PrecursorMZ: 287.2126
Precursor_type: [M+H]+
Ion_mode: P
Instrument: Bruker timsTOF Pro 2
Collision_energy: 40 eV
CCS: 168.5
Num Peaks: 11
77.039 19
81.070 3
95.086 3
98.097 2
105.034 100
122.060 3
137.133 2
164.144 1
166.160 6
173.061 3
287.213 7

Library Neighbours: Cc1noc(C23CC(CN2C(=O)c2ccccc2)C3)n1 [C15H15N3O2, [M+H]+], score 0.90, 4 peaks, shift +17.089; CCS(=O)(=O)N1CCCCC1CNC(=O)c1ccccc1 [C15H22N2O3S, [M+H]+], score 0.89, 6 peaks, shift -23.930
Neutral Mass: 286.2045
Candidate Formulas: C18H26N2O (+2.8 ppm), C16H31O2P (-2.9 ppm), C8H24F2N8O (+4.2 ppm); 8 CHNOPSFCl formulas within 10 ppm
Formula: C18H26N2O
Precursor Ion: C18H27N2O+
Smiles: O=C(c1ccccc1)N1CCCCCC1C1CCNCC1
